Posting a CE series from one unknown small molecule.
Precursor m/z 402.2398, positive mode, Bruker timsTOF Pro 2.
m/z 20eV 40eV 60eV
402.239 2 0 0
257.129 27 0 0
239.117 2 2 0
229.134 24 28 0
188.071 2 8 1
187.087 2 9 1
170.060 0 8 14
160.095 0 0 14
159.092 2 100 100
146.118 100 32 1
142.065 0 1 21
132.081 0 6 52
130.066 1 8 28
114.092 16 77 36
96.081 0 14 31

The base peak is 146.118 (C7H16NO2+) when the collision energy is low and 159.092 (C10H11N2+) when it is high.
- Precursor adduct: [M+H]+
- MS2 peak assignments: 257.129 C15H17N2O2+; 229.134 C14H17N2O+; 170.060 C11H8NO+; 159.092 C10H11N2+; 146.118 C7H16NO2+; 142.065 C10H8N+; 132.081 C9H10N+; 130.066 C9H8N+
- What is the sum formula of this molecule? C22H31N3O4
- Which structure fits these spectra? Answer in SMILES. N1(C(=O)C(Cc2c[nH]c3ccccc23)NC(=O)C(C)C)CCC(CO)(OC)CC1
